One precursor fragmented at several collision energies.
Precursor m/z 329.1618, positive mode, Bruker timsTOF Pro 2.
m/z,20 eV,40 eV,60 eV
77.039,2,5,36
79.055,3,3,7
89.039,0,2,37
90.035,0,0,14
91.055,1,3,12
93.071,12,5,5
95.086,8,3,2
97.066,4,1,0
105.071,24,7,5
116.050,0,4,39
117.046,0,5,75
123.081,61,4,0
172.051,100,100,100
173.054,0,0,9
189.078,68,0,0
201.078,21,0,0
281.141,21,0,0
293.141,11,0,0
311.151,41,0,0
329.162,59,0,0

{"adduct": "[M+H]+", "formula": "C17H20N4O3", "smiles": "O=C(NC1CC(O)C12CCOCC2)c1cnn(-c2ccccc2)n1"}
